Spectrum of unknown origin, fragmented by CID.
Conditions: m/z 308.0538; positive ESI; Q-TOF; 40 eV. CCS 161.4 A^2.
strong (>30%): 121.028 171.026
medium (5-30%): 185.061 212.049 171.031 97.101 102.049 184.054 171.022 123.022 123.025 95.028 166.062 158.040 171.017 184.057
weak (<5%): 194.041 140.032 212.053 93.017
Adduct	[M+H-CH3OH]+
Formula	C16H12F3NO4
Smiles	COC(=O)c1cc(NC(=O)c2ccccc2OC(F)F)ccc1F
